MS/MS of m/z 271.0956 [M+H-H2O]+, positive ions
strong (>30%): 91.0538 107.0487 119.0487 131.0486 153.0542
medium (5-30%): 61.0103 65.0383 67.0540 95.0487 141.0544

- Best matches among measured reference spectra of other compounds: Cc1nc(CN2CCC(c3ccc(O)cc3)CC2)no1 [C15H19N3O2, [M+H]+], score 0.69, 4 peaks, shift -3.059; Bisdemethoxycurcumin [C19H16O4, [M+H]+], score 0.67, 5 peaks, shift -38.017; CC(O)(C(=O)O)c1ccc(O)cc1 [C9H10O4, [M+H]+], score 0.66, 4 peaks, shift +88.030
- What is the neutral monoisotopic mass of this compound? 288.0998
- Formulas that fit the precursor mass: C10H17N4O4P (+0.5 ppm), C16H16O5 (-3.1 ppm), C10H21ClO7 (+4.5 ppm); 18 CHNOPSFCl formulas within 5 ppm
- From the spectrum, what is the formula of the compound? C16H16O5
- Name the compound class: Linear 1,3-diarylpropanoids
- Biosynthetic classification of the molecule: Shikimates and Phenylpropanoids; Flavonoids
- Predicted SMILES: COc1cc(O)cc(O)c1CCC(=O)c1ccc(O)cc1
- Which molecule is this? Loureirin D
- What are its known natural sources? Dracaena cochinchinensis
- Instrument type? Orbitrap ID-X
- Collision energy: 60% (normalized)
